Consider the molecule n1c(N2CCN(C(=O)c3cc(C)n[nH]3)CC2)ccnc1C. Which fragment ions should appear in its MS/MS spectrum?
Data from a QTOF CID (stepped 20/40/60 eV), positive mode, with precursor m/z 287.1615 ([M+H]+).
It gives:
+++ over 30% | 109.040, 179.130, 287.162
++ 5 to 30% | 136.087, 178.098
+ up to 5% | 93.045, 95.061, 108.056, 109.077, 152.082
